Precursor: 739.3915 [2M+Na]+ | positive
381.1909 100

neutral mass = 358.2005
formula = C19H26N4O3
instrument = Bruker timsTOF Pro 2
collision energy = 60 eV
ccs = 279.7
